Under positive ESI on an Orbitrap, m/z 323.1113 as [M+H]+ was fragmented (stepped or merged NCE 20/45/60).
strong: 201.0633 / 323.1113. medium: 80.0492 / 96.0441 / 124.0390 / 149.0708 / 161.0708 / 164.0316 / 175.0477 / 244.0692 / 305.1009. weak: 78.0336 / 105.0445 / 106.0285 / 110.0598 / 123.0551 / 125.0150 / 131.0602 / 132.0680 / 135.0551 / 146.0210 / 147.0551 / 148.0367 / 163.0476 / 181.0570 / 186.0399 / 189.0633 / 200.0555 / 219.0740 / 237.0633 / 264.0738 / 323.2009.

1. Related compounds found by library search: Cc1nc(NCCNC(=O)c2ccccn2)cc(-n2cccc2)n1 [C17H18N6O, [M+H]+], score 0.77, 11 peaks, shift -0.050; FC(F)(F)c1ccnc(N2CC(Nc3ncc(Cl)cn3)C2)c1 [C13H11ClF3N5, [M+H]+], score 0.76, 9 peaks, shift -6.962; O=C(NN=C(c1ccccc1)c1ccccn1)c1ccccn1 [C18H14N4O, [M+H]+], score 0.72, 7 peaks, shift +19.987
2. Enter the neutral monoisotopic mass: 322.1041
3. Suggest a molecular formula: C15H13F3N4O
4. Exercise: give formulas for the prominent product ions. 244.0692 C10H9F3N3O+, 201.0633 C9H8F3N2+, 175.0477 C7H6F3N2+, 161.0708 C9H9N2O+, 149.0708 C8H9N2O+
5. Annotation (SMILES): O=C(NC1CN(c2cc(C(F)(F)F)ccn2)C1)c1ccccn1
